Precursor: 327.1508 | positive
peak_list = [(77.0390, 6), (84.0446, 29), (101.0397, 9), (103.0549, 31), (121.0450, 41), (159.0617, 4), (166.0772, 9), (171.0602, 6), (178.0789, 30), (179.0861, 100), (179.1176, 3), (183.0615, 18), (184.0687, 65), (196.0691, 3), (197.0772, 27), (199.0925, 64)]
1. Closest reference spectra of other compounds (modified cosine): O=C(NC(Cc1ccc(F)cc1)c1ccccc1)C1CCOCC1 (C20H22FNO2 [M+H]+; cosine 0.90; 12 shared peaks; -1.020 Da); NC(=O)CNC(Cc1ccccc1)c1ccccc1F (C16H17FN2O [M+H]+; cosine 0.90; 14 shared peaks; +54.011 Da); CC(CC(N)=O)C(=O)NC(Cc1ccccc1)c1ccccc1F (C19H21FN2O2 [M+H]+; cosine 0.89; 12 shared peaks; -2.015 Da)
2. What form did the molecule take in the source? [M+H]+
3. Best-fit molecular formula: C19H19FN2O2
4. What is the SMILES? O=C1CCC(C(=O)NC(Cc2ccccc2)c2ccccc2F)N1
5. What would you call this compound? N-[1-(2-fluorophenyl)-2-phenylethyl]-5-oxopyrrolidine-2-carboxamide
6. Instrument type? Bruker timsTOF Pro 2
7. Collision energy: 40 eV
8. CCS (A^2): 200.3
